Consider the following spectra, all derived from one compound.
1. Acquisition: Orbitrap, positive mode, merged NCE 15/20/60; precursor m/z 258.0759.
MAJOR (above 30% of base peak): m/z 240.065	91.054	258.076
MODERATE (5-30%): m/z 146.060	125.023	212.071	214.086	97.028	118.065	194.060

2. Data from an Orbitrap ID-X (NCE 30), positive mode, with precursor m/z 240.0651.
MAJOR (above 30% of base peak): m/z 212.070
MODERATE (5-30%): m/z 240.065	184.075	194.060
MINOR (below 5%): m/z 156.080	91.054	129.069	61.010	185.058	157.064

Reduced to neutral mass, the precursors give 257.0686 from 258.0759 as [M+H]+; 257.0684 from 240.0651 as [M+H-H2O]+.
formula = C14H11NO4
fragments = from the [M+H-H2O]+ precursor, 212.070 C13H10NO2+, 194.060 C13H8NO+, 184.075 C12H10NO+
smiles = O=C(O)c1occc1CN1C(=O)Cc2ccccc21
